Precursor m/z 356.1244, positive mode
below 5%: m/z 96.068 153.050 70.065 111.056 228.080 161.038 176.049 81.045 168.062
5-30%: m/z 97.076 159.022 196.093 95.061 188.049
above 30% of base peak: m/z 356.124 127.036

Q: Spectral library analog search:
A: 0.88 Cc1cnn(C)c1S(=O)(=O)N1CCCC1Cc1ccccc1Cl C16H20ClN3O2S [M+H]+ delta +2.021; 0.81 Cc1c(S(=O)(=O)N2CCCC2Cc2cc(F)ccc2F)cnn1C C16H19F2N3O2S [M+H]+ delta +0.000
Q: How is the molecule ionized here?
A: [M+H]+
Q: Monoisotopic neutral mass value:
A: 355.1166
Q: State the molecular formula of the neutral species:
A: C16H19F2N3O2S
Q: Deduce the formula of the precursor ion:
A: C16H20F2N3O2S+
Q: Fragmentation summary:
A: 159.022 C5H7N2O2S+, 127.036 C7H5F2+, 97.076 C5H9N2+
Q: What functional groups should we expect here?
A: sulfonamide, benzene ring, pyrrolidine, pyrazole, aryl fluoride
Q: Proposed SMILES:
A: Cc1cnn(C)c1S(=O)(=O)N1CCCC1Cc1cc(F)ccc1F
Q: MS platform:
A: Bruker timsTOF Pro 2
Q: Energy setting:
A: stepped 20/40/60 eV
Q: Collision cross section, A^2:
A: 168.0
